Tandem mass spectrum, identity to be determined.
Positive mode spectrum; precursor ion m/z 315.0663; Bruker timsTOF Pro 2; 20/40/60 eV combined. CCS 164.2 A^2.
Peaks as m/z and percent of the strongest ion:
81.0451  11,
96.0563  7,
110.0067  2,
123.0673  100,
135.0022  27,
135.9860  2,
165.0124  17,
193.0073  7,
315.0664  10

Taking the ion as [M+H]+, the neutral mass is 315.0663 - 1.0073 = 314.0590 Da.
Formula: C13H10N6O2S, +1.4 ppm, RDBE 12 (one of 78 candidates at 10 ppm).
Consistent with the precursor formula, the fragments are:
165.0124 C7H5N2OS+, loss of C6H6N4O
135.0022 C6H3N2S+, loss of C7H8N4O2
123.0673 C5H7N4+, loss of C8H4N2O2S
81.0451 C4H5N2+, loss of C9H6N4O2S
Proposed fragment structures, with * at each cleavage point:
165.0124 *Cn1cnc2sccc2c1=O
81.0451 *Cn1cccn1
Verdict: 3-({3-[(1H-pyrazol-1-yl)methyl]-1,2,4-oxadiazol-5-yl}methyl)-3H,4H-thieno[2,3-d]pyrimidin-4-one, formula C13H10N6O2S, SMILES O=c1c2ccsc2ncn1Cc1nc(Cn2cccn2)no1.
